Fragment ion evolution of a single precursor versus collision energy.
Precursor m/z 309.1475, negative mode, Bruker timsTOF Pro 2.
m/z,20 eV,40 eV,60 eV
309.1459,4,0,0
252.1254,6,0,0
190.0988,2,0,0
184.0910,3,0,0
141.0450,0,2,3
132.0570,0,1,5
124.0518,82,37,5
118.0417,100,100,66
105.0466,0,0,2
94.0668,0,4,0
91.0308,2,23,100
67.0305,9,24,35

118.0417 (C6H4N3-) dominates at low energy and 91.0308 (C5H3N2-) at high energy.
1. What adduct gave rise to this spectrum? [M-H]-
2. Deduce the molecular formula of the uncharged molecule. C16H18N6O
3. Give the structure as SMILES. CNC(=O)c1ccn(C2CCCN(c3ccc(C#N)cn3)C2)n1
